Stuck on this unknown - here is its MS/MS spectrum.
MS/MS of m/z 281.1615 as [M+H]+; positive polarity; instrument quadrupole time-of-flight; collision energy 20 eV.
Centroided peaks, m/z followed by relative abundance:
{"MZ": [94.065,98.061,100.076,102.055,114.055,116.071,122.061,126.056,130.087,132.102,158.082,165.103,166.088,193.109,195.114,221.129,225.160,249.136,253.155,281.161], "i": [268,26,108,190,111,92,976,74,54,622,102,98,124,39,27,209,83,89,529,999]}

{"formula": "C13H20N4O3", "smiles": "COCC1CN(C(=O)C2CCCc3[nH]nnc32)CCO1"}
